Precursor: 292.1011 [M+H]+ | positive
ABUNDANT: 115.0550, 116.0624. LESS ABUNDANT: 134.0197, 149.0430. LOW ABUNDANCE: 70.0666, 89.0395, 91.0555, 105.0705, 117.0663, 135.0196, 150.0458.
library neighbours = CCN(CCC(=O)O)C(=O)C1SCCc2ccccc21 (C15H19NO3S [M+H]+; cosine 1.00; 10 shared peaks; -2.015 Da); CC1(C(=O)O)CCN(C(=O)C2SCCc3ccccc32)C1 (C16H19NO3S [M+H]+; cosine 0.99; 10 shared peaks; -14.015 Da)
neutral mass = 291.0929
formula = C15H17NO3S
precursor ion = C15H18NO3S+
rdbe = 8
groups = carboxylic acid; amide; thioether; benzene ring; pyrrolidine
smiles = O=C(O)C1CCCN1C(=O)C1SCCc2ccccc21
instrument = Bruker timsTOF Pro 2
collision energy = 60 eV
